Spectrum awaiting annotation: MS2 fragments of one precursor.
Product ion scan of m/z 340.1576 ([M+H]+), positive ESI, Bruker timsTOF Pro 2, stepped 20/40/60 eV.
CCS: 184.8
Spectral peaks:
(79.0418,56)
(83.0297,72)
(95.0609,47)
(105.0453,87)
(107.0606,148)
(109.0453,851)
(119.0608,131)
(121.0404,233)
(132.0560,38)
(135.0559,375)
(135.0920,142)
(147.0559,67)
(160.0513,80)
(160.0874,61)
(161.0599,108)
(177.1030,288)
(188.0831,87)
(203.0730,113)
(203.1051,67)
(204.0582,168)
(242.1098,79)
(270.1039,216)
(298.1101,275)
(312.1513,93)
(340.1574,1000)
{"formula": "C18H18FN5O", "smiles": "CC(C)N(C(=O)c1cn(Cc2cccc(F)c2)nn1)c1cccnc1"}
